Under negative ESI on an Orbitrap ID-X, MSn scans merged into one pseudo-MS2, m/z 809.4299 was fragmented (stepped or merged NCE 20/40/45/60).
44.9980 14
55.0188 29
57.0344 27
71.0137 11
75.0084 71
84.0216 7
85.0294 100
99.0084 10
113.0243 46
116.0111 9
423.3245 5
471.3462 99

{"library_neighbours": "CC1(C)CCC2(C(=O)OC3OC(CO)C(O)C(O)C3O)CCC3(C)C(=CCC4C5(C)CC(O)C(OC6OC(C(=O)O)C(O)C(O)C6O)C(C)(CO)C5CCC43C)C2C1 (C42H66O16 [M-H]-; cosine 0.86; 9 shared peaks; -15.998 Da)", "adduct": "[M-H]-", "formula": "C42H66O15", "fragments": "471.3462 C30H47O4-; 113.0243 C5H5O3-; 85.0294 C4H5O2-; 75.0084 C2H3O3-; 55.0188 C3H3O-", "diagnostic_ions": "113.0243 = hexuronic-acid or hexose ring fragment", "np_class": "Terpenoids > Triterpenoids > Oleanane triterpenoids", "smiles": "CC1(C)CCC2(C(=O)OC3OC(CO)C(O)C(O)C3O)CCC3(C)C(=CCC4C5(C)CC(O)C(OC6OC(C(=O)O)C(O)C(O)C6O)C(C)(C)C5CCC43C)C2C1", "reported_from": "Galium rivale"}
